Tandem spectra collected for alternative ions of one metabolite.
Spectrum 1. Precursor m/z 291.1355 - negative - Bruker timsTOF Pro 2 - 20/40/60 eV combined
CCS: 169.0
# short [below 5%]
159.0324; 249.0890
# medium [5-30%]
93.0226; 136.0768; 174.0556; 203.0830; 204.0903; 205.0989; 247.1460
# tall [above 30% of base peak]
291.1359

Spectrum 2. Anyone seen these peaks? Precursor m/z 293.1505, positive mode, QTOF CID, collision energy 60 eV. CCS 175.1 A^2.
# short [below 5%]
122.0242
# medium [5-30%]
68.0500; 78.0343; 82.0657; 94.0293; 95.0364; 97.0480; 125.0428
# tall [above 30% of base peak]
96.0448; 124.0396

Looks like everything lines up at 292.1428 from 291.1355 as [M-H]-; 292.1432 from 293.1505 as [M+H]+ neutral.
1. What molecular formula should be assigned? C15H20N2O4
2. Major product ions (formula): from the [M+H]+ precursor, 124.0396 C6H6NO2+; 96.0448 C5H6NO+; 94.0293 C5H4NO+; 82.0657 C5H8N+; 68.0500 C4H6N+
3. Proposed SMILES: C1CC(C(=O)O)CCN1C(=O)c1cncc(OC(C)C)c1
